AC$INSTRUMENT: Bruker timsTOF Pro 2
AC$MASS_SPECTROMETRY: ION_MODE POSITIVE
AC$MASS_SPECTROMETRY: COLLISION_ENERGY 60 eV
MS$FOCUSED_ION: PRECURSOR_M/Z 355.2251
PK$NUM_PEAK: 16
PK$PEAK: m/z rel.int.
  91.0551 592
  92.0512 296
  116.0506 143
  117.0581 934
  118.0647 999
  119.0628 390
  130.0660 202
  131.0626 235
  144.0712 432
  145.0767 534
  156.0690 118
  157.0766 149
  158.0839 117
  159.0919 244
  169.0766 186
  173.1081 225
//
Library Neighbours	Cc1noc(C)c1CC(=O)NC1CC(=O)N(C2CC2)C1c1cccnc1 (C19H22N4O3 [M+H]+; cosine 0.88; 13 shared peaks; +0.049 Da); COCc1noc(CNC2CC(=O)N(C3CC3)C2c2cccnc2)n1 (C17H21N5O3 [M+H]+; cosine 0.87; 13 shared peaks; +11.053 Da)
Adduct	[M+H]+
Candidate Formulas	C19H26N6O (+2.9 ppm), C15H34N2O5S (-2.9 ppm), C18H30N2O5 (+6.6 ppm); 34 CHNOPSFCl formulas within 10 ppm
Formula	C19H26N6O
Fragments	145.0767 C9H9N2+, 119.0628 C7H7N2+, 118.0647 C8H8N+, 117.0581 C8H7N+, 92.0512 C6H6N+
Smiles	CC(C)(C)n1cc(CNC2CC(=O)N(C3CC3)C2c2cccnc2)nn1
Name	(4R,5S)-4-{[(1-tert-butyl-1H-1,2,3-triazol-4-yl)methyl]amino}-1-cyclopropyl-5-(pyridin-3-yl)pyrrolidin-2-one
